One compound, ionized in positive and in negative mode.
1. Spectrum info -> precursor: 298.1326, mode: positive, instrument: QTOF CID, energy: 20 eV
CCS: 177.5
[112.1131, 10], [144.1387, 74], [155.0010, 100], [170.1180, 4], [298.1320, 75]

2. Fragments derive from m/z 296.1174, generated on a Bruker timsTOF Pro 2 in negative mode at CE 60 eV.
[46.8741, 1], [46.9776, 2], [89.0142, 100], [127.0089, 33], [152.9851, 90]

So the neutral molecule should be 297.1253 from 298.1326 as [M+H]+, 297.1247 from 296.1174 as [M-H]-.
FORMULA	C14H20ClN3O2
FRAGMENTS	from the [M-H]- precursor, 152.9851 C6H2ClN2O-; 89.0142 C5HN2-
SMILES	COCC1(C)CCN(C(=O)Nc2cncc(Cl)c2)CC1
